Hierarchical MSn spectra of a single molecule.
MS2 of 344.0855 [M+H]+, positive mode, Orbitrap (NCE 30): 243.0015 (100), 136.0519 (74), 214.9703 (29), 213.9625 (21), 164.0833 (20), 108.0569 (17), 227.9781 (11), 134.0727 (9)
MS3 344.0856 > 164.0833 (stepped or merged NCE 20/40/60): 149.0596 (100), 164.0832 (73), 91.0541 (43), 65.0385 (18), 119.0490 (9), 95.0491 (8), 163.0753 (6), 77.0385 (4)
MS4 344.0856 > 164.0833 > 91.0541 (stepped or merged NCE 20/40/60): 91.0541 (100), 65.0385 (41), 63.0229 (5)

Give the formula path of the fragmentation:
C15H23BrNO3+ -(C5H11BrNO)-> C10H12O2+
{"formula": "C15H22BrNO3", "smiles": "CCOc1c(CNCC2CCCO2)cc(Br)cc1OC", "name": "N-(5-bromo-2-ethoxy-3-methoxybenzyl)-N-(tetrahydro-2-furanylmethyl)amine"}
